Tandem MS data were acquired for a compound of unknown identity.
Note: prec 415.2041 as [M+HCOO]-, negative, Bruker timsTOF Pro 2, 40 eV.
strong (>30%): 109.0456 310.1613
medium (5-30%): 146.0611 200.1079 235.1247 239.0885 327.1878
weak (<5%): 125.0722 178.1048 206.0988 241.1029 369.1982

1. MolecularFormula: C22H27FN2O2
2. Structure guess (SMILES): CC(=O)NC(Cc1ccccc1)C(=O)NC(Cc1ccc(F)cc1)C(C)C
3. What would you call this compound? (2S)-2-acetamido-N-[1-(4-fluorophenyl)-3-methylbutan-2-yl]-3-phenylpropanamide
